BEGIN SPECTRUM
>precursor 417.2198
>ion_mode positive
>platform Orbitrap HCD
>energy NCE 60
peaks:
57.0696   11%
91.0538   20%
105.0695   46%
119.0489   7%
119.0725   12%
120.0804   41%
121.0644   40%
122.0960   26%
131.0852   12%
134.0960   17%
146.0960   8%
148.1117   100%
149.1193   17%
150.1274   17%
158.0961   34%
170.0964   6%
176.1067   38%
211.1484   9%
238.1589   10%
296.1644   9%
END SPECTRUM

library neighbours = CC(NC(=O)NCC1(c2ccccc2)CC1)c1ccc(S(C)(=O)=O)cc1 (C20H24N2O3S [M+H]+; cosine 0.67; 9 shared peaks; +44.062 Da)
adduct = [M+H]+
formula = C23H32N2O3S
diagnostic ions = 91.0538 = benzyl/tropylium
smiles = CCc1cccc(CC)c1NC(=O)CCc1ccc(S(=O)(=O)NC(C)(C)C)cc1
